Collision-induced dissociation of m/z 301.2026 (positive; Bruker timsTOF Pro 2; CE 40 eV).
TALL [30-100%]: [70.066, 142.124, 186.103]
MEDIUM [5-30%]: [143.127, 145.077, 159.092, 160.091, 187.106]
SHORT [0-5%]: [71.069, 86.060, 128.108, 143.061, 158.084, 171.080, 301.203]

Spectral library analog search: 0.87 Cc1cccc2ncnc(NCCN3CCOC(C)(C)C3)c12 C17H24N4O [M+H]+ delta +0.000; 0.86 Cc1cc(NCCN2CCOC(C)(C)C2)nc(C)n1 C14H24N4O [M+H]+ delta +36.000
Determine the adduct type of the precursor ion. [M+H]+
Monoisotopic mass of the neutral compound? 300.1950
Which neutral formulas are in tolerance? C17H24N4O (+1.0 ppm), C15H29N2O2P (-4.5 ppm), C12H24F4N4 (+5.4 ppm), C10H21FN10 (+6.2 ppm); 10 CHNOPSFCl formulas within 10 ppm
Deduce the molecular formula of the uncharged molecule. C17H24N4O
Top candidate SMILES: C(CN1CCOCC1(C)C)Nc1ncnc2c(C)cccc12
